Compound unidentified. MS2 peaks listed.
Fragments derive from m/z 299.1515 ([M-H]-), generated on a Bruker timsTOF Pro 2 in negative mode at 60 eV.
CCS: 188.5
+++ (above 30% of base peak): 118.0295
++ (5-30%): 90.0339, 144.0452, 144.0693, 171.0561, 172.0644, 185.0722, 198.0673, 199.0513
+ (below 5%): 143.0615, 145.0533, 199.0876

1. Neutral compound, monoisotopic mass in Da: 300.1586
2. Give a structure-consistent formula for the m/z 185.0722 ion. C11H9N2O-
3. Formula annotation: C16H20N4O2
4. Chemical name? 1-[2-(3-methoxyphenyl)-5-methyl-1H-imidazole-4-carbonyl]piperazine
5. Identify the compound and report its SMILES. COc1cccc(-c2nc(C(=O)N3CCNCC3)c(C)[nH]2)c1
